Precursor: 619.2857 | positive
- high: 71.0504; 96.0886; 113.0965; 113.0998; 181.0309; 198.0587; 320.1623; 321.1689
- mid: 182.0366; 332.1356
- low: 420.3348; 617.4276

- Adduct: [2M+H]+
- How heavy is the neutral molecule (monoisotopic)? 309.1399
- Candidate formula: C16H23NO3S
- Deduced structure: CC(NS(=O)(=O)c1ccc2c(c1)CCC2)C1CCCOC1
- Which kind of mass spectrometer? Bruker timsTOF Pro 2
- Collision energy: 60 eV
- CCS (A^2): 240.0
